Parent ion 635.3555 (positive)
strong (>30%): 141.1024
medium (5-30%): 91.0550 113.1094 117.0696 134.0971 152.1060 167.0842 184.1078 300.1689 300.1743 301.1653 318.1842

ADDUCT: [2M+H]+
NEUTRAL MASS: 317.1739
FORMULA: C17H23N3O3
PRECURSOR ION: C34H47N6O6+
FRAGMENTS: 184.1078 C8H14N3O2+, 141.1024 C7H13N2O+, 134.0971 C9H12N+, 117.0696 C9H9+, 91.0550 C7H7+
SMILES: CC(C)(C)c1cc(NC(=O)NC(CO)Cc2ccccc2)no1
NAME: 3-(5-tert-butyl-1,2-oxazol-3-yl)-1-(1-hydroxy-3-phenylpropan-2-yl)urea
INSTRUMENT: Bruker timsTOF Pro 2
COLLISION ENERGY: 60 eV
CCS: 258.5
